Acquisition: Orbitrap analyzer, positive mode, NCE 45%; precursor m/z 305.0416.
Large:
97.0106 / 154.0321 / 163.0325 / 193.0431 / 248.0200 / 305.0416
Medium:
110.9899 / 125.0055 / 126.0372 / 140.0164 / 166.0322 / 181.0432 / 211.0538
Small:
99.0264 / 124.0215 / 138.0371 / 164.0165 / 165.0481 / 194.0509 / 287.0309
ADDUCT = [M+H]+
FORMULA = C14H12N2O2S2
SMILES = Cc1sc2ncn(CC(=O)c3cccs3)c(=O)c2c1C
